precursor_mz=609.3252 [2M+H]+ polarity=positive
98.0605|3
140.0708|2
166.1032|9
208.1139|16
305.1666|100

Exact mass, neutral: 304.1587
Formula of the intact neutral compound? C17H21FN2O2
Elucidated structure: O=C1CCCC(CC(=O)N2CCc3cc(F)cc(C)c3C2)N1
Instrument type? Bruker timsTOF Pro 2
Energy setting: 40 eV
CCS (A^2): 232.2
